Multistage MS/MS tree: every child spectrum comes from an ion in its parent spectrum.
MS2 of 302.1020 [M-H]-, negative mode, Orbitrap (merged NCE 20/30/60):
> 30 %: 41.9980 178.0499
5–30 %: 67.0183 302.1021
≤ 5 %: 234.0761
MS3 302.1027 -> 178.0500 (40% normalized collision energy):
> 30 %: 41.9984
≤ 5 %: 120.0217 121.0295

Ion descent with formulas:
C16H16NO5- -(C7H8O2)-> C9H8NO3-
Candidate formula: C16H17NO5. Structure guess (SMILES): o1cccc1C(O)CCNC(=O)c1ccc(C(=O)OC)cc1.
